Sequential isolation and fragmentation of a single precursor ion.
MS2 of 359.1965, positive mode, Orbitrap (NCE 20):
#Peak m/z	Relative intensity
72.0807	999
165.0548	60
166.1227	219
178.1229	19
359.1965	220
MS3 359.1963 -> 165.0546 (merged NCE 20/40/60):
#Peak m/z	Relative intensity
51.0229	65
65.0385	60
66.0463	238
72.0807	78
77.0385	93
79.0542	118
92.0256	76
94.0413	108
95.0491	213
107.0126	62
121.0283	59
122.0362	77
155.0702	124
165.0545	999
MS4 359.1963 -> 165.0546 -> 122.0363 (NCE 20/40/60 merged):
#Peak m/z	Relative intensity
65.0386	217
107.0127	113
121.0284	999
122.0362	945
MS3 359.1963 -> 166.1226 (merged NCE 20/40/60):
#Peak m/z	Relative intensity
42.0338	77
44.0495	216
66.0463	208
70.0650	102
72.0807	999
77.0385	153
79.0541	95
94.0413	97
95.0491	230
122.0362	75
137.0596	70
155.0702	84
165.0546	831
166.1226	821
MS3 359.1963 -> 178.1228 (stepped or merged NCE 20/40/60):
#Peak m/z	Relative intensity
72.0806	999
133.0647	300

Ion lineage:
C20H27N2O4+ -(C11H18N2O)-> C9H9O3+ -(C2H3O)-> C7H6O2+
C20H27N2O4+ -(C10H11NO3)-> C10H16NO+
C20H27N2O4+ -(C9H11NO3)-> C11H16NO+
Q: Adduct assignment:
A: [M+H]+
Q: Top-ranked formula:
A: C20H26N2O4
Q: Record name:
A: Itopride
Q: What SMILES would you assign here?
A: COc1ccc(C(=O)NCc2ccc(OCCN(C)C)cc2)cc1OC
